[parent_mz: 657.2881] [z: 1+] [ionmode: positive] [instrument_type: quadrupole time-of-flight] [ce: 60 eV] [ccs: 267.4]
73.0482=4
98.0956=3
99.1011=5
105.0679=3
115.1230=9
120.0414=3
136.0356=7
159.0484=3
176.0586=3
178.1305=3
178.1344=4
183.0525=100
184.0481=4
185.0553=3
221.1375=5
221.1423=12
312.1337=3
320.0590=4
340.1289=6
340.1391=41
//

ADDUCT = [2M+Na]+
FORMULA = C15H19N5O3
FRAGMENTS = 340.1391 C15H19N5NaO3+, 221.1375 C9H18N4NaO+, 184.0481 C8H7N3NaO+, 98.0956 C6H12N+
SMILES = CC1CN(C(=O)c2cn(Cc3ccccn3)nn2)CC(CO)O1
